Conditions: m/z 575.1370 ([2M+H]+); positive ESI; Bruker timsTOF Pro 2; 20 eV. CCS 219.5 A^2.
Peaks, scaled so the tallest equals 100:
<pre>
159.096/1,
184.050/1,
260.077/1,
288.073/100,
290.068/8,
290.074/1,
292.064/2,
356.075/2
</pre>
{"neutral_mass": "287.0650", "precursor_ion": "C24H35N2O6S4+", "fragments": "288.073 C12H18NO3S2+", "formula": "C12H17NO3S2", "rdbe": "5", "groups": "amide, sulfone, thioether, benzene ring", "smiles": "CSCC(=O)NCCc1ccc(S(C)(=O)=O)cc1"}
